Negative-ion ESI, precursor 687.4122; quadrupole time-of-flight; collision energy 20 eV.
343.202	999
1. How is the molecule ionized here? [2M-H]-
2. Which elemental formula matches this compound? C20H28N2O3
3. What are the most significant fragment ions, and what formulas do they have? 343.202 C20H27N2O3-
